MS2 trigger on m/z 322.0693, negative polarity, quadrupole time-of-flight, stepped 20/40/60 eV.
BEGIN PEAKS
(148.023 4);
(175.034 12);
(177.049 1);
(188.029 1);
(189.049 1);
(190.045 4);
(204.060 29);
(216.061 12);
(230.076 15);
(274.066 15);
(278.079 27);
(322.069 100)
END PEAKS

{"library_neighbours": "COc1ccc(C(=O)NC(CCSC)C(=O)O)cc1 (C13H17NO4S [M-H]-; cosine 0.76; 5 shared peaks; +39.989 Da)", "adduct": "[M-H]-", "formula": "C14H17N3O2S2", "smiles": "C(=O)(O)C(CCSC)Nc1ncnc2sc3c(c12)CCC3"}
